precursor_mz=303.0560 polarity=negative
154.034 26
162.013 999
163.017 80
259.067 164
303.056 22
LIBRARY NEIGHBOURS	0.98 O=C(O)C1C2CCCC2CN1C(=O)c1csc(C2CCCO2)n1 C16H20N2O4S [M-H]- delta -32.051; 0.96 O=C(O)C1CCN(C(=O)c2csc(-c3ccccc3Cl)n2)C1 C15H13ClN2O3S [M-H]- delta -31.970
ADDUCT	[M-H]-
FORMULA	C13H12N4O3S
PRECURSOR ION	C13H11N4O3S-
FRAGMENTS	259.067 C12H11N4OS-, 162.013 C7H4N3S-
RDBE	10
SMILES	O=C(O)C1CCCN1C(=O)c1cnc(-c2ncccn2)s1
NAME	1-[2-(pyrimidin-2-yl)-1,3-thiazole-5-carbonyl]pyrrolidine-2-carboxylic acid
INSTRUMENT	Bruker timsTOF Pro 2
COLLISION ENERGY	20/40 eV combined
CCS	174.6
